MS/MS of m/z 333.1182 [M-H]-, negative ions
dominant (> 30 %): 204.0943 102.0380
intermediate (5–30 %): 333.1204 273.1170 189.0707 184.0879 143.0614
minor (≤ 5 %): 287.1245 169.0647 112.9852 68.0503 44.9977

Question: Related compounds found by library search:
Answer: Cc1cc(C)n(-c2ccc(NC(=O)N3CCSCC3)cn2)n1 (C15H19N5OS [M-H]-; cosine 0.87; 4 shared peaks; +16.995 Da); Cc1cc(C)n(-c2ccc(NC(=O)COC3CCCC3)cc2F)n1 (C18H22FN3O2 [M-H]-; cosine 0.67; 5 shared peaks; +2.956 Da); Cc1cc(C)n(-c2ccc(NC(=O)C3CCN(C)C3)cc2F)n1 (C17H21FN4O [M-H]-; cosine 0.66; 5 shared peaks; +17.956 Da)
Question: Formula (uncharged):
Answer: C16H19FN4OS
Question: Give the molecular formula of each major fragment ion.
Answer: 204.0943 C11H11FN3-, 184.0879 C11H10N3-, 102.0380 C4H8NS-
Question: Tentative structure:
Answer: Cc1cc(C)n(-c2ccc(NC(=O)N3CCSCC3)cc2F)n1
Question: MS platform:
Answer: Orbitrap ID-X
Question: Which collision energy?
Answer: merged NCE 20/30/60
